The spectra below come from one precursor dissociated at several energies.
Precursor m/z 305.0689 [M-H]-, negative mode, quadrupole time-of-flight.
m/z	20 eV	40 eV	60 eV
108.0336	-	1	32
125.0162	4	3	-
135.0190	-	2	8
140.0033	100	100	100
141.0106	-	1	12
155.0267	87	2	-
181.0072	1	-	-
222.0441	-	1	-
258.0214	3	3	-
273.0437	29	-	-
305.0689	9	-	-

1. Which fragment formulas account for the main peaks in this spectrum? 273.0437 C14H10ClN2O2-; 155.0267 C8H8ClO-; 141.0106 C7H6ClO-; 140.0033 C7H5ClO-; 108.0336 C5H4N2O-
2. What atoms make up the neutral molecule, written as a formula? C15H15ClN2O3
3. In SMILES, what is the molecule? COc1ccc(NC(=O)Cc2cc(Cl)ccc2OC)cn1
4. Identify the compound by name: 2-(5-chloro-2-methoxyphenyl)-N-(6-methoxypyridin-3-yl)acetamide
